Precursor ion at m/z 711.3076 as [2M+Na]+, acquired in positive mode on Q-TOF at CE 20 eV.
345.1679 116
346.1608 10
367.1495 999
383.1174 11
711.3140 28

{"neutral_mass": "344.1597", "formula": "C16H20N6O3", "fragments": "367.1495 C16H20N6NaO3+"}
